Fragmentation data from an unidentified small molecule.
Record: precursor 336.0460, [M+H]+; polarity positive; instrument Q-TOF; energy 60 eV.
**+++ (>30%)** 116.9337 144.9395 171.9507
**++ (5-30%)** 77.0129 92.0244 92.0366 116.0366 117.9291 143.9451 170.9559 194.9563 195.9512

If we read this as [M+H]+, the neutral should be 336.0460 - 1.0073 = 335.0387 Da.
The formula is C13H14BrN5O (+1.6 ppm, RDBE 9).
Product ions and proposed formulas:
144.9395 C3H2BrN2+, loss of C10H13N3O
92.0244 C4H2N3+, loss of C9H13BrN2O
77.0129 C4HN2+, loss of C9H14BrN3O
Substructures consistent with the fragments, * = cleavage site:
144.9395 *n1cc(Br)cn1
77.0129 *c1ccc(*)nn1
This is 6-(4-bromo-1H-pyrazol-1-yl)-N-(2-cyclopropylethyl)pyridazine-3-carboxamide (C13H14BrN5O): O=C(NCCC1CC1)c1ccc(-n2cc(Br)cn2)nn1
